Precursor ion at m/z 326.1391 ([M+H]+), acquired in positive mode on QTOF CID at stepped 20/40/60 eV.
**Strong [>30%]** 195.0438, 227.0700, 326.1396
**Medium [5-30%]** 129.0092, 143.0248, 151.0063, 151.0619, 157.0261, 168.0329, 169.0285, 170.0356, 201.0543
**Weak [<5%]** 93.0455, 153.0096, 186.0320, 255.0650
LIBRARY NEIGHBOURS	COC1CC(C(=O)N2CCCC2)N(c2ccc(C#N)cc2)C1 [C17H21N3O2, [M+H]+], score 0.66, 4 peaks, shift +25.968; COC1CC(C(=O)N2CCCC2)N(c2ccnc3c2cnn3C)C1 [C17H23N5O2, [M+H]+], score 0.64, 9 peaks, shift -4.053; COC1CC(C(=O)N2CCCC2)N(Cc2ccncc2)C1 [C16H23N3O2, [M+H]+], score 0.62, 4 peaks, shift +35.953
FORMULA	C14H20ClN5O2
SMILES	C1CCN(C(=O)C2CC(OC)CN2c2ncnc(N)c2Cl)C1
